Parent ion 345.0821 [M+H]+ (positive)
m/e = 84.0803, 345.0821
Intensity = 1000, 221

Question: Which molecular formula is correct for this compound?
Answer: C18H17ClN2OS
Question: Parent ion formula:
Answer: C18H18ClN2OS+
Question: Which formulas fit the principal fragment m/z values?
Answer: 84.0803 C5H10N+
Question: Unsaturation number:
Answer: 11
Question: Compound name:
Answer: 1-(2-chloro-10H-phenothiazin-10-yl)-2-(pyrrolidin-1-yl)ethanone
Question: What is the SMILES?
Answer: c1cccc2c1Sc1ccc(Cl)cc1N2C(=O)CN1CCCC1
Question: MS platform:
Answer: Orbitrap ID-X
Question: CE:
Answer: 20% (normalized)
